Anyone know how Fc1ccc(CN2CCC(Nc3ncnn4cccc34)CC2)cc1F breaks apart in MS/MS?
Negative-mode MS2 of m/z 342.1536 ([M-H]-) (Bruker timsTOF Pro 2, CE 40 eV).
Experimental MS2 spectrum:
ions <- data.frame(peak_mz = c(91.030, 113.022, 127.035, 131.037, 132.056, 133.052, 159.067, 173.083, 342.154),
  i = c(229, 116, 58, 147, 69, 1000, 274, 29, 632))
